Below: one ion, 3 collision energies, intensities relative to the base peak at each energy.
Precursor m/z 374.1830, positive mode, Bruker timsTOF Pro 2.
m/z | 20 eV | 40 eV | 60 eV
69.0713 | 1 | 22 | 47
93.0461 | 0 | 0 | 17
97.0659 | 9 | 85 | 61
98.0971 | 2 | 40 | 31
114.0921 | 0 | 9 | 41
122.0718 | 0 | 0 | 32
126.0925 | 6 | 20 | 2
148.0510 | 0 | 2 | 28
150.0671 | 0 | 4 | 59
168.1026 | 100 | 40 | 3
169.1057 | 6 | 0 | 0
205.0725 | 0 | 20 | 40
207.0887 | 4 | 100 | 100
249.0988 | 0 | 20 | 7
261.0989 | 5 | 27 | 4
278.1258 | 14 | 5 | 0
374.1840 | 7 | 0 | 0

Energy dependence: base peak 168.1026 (C9H14NO2+) at low CE -> 207.0887 (C9H11N4O2+) at high CE.
Precursor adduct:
[M+H]+
What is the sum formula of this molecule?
C18H23N5O4
In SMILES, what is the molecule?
Cn1c(=O)c2cc(NC(=O)CCNC(=O)C3CCCC3)cnc2n(C)c1=O
